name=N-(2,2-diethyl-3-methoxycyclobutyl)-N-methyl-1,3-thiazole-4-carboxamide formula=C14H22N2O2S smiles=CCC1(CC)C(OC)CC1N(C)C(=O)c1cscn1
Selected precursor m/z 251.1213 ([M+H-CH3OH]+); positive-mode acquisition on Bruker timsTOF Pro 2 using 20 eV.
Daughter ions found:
251.122 100 C13H19N2OS+
111.985 66 C4H2NOS+
109.101 53 C8H13+
143.028 35 C5H7N2OS+
125.018 16 C5H5N2S+
169.042 9 C7H9N2OS+
194.100 7
